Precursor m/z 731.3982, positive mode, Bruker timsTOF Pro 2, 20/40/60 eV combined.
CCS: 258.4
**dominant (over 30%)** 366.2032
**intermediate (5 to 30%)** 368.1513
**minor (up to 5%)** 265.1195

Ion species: [2M+H]+. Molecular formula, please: C19H23N7O. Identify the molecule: 4-[(3R)-3-[(2-cyanopyridin-4-yl)amino]pyrrolidin-1-yl]-N,N,5,6-tetramethylpyrimidine-2-carboxamide. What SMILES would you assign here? n1ccc(NC2CCN(c3nc(C(=O)N(C)C)nc(C)c3C)C2)cc1C#N.
